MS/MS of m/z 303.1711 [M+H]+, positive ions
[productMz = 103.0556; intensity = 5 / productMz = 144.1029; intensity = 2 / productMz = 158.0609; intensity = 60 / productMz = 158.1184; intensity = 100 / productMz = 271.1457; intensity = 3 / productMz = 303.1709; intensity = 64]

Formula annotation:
C17H22N2O3
Groups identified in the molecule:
methoxy; tertiary amine; benzene ring; pyrrolidine
Molecular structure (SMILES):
COCC1CC(OC)CN1Cc1ncc(-c2ccccc2)o1
Instrument:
Bruker timsTOF Pro 2
Energy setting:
20 eV
CCS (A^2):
174.4
